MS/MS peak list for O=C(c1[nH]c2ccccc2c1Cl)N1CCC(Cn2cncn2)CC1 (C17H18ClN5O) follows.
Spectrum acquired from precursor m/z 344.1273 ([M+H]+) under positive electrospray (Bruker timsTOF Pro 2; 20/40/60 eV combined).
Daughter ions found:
strong (>30%): 98.097 [C6H12N+] 150.011 [C8H5ClN+] 167.129 [C8H15N4+] 178.006 [C9H5ClNO+]
medium (5-30%): 123.000 193.109 [C9H13N4O+] 344.128 [C17H19ClN5O+]
Collision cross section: 181.8
